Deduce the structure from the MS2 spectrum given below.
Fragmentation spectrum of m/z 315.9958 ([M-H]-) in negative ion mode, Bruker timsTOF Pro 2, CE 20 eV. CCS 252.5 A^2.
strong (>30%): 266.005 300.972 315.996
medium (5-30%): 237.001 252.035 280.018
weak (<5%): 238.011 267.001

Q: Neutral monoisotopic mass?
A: 317.0037
Q: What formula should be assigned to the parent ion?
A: C11H8ClFN3O3S-
Q: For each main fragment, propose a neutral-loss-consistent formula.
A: 300.972 C10H5ClFN3O3S-; 280.018 C11H7FN3O3S-; 266.005 C10H5FN3O3S-
Q: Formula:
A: C11H9ClFN3O3S
Q: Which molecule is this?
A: 2-chloro-4-fluoro-N-(5-methoxypyrimidin-2-yl)benzene-1-sulfonamide
Q: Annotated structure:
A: COc1cnc(NS(=O)(=O)c2ccc(F)cc2Cl)nc1
